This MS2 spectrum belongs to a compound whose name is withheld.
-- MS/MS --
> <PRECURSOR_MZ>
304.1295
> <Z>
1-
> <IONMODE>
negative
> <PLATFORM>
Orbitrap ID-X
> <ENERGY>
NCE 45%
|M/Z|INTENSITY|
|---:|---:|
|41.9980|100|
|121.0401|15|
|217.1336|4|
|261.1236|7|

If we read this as [M-H]-, the neutral should be 304.1295 + 1.0073 = 305.1368 Da.
How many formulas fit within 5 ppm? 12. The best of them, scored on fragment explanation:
C11H23F3NO3P 0.0 ppm, 88%
C10H20ClN7O2 +0.2 ppm, 97%
C9H20N7O3P +0.8 ppm, 95%
C13H21F2N3OS -1.8 ppm, 100%
C15H19N3O4 -2.6 ppm, 100%
Rather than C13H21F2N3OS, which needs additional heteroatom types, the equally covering C15H19N3O4 is selected (-2.6 ppm, RDBE 8).
Breaking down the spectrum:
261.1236 C14H17N2O3-, loss of isocyanic acid (CHNO)
217.1336 C13H17N2O-, loss of C2HNO3
121.0401 C6H5N2O-, loss of C9H13NO3
41.9980 CNO-, loss of C14H18N2O3; cyanate
Annotation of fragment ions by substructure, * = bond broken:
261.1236 *c1ccc(C(=O)N2CCC(CCC(=O)O)CC2)nc1
217.1336 *CCC1CCN(C(=O)c2ccc(*)cn2)CC1
121.0401 *c1ccc(C(N)=O)cn1
The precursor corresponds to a C15H19N3O4 species with structure NC(=O)c1ccc(C(=O)N2CCC(CCC(=O)O)CC2)nc1.
